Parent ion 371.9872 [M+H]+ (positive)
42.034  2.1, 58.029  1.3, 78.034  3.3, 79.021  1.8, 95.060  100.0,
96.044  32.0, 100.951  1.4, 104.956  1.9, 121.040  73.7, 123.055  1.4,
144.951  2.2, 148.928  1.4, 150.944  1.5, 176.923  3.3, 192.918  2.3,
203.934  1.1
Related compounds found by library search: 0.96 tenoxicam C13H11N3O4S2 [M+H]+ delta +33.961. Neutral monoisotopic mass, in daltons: 370.9801. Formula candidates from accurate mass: C13H10ClN3O4S2 (-0.5 ppm), C20H6NO3PS (-1.8 ppm), C10H10FNO9S2 (+4.9 ppm); 71 CHNOPSFCl formulas within 5 ppm. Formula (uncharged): C13H10ClN3O4S2. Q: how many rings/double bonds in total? 10. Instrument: Orbitrap ID-X. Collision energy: 60% (normalized).
